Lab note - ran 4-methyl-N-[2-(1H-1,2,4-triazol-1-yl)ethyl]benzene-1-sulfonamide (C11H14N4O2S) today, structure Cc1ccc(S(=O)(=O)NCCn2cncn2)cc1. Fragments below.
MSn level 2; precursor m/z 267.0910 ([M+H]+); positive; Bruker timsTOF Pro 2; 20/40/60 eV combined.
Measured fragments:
65.0391 ... 0.07; 70.0403 ... 0.16 (C2H4N3+); 91.0549 ... 1.00 (C7H7+); 155.0168 ... 0.24 (C7H7O2S+); 198.0588 ... 0.51 (C9H12NO2S+);
200.0567 ... 0.04; 267.0911 ... 0.28 (C11H15N4O2S+)
Ion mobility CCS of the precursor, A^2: 159.2
